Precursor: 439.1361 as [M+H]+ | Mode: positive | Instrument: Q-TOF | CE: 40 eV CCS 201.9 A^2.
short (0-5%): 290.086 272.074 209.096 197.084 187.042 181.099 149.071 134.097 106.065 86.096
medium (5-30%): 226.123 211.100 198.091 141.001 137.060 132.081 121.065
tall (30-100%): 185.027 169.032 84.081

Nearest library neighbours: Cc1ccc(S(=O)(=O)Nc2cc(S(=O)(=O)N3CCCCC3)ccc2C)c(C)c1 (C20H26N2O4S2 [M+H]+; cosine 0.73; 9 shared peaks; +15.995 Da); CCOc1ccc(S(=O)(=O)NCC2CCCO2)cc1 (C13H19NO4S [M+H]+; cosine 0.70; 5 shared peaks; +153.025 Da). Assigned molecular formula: C20H26N2O5S2. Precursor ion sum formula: C20H27N2O5S2+. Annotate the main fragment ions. 185.027 C8H9O3S+; 169.032 C8H9O2S+; 84.081 C5H10N+. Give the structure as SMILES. CCOc1ccc(S(=O)(=O)Nc2cc(S(=O)(=O)N3CCCCC3)ccc2C)cc1.
